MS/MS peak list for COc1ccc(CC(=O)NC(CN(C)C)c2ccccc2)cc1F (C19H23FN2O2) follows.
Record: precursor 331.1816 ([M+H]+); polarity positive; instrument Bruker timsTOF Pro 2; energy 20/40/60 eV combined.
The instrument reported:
**Major** 120.081, 139.056, 148.113, 286.125, 331.183
**Moderate** 77.039, 91.055, 103.055, 132.081, 133.089
**Minor** 105.034, 105.070
CCS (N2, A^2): 179.3
